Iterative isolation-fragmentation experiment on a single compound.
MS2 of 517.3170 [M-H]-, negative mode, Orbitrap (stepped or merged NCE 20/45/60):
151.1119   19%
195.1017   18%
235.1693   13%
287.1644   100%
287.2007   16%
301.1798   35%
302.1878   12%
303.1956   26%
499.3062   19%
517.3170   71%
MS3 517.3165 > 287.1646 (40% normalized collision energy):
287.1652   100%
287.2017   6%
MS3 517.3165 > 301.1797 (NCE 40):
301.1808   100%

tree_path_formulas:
C30H45O7- -(C12H22O4)-> C18H23O3-
C30H45O7- -(C11H20O4)-> C19H25O3-
Q: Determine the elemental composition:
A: C30H46O7
Q: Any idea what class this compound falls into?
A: Prenol lipids
Q: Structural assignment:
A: CC12C3=C(C(=O)CC1(C)C(C(C)CC(=O)CC(C)C(=O)O)CC2O)C1(C)CCC(O)C(C)(C)C1CC3O
Q: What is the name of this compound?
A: Ganoderic Acid C2
